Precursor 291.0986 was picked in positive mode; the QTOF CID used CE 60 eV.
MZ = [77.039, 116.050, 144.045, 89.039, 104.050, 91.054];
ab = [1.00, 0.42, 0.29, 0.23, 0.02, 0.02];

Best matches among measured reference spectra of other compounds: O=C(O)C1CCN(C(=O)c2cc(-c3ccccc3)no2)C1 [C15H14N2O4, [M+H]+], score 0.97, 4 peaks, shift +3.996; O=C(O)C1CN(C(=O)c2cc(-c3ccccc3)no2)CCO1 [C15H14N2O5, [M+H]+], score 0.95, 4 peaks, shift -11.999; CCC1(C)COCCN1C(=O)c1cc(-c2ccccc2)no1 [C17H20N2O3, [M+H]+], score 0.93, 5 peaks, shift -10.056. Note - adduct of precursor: [M+H]+. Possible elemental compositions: C10H21F2O3PS (-1.3 ppm), C12H19O6P (-2.1 ppm), C12H19FN2OS2 (-3.3 ppm), C14H14N2O5 (+3.6 ppm), C14H17ClF2O2 (+9.7 ppm); 45 CHNOPSFCl formulas within 10 ppm. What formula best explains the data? C14H14N2O5. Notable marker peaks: 77.039 = phenyl. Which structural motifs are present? carboxylic acid, amide, alcohol, benzene ring. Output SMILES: c1ccccc1-c1cc(C(=O)NCC(C)(O)C(=O)O)on1. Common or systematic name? 2-hydroxy-2-methyl-3-[(3-phenyl-1,2-oxazol-5-yl)formamido]propanoic acid.
